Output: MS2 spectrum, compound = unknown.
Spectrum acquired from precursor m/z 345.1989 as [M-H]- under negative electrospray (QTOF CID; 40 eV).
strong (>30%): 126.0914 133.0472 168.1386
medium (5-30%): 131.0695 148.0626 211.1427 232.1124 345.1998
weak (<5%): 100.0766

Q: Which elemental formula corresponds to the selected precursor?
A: C20H26FN2O2-
Q: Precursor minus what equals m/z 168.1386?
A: C10H8FNO
Q: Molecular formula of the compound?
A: C20H27FN2O2
Q: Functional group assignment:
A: amide; benzene ring; piperidine; aryl fluoride
Q: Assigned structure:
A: CC(C)(C)C(=O)N1CCCC(C(=O)NC2CCc3c(F)cccc32)C1
